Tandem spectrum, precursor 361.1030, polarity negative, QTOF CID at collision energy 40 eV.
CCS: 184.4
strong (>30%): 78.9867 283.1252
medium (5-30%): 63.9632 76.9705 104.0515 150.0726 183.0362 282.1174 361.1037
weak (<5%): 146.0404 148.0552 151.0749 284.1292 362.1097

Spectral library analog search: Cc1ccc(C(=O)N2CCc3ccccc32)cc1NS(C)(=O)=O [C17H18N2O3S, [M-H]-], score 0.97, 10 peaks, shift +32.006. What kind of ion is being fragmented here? [M-H]-. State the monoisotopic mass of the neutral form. 362.1100. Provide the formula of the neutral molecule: C18H19FN2O3S. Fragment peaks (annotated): 283.1252 C17H16FN2O-, 282.1174 C17H15FN2O-, 150.0726 C9H9FN-, 78.9867 CH3O2S-, 76.9705 CHO2S-, 63.9632 O2S-. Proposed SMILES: Cc1ccc(C(=O)N2CCCc3cc(F)ccc32)cc1NS(C)(=O)=O.
